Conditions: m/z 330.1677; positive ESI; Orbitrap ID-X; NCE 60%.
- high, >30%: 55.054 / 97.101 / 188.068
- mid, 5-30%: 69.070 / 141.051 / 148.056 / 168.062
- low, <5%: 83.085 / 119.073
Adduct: [M+H]+
Formula: C17H22F3NO2
Smiles: C1CCCC(CC(=O)NCC(O)c2ccc(C(F)(F)F)cc2)C1
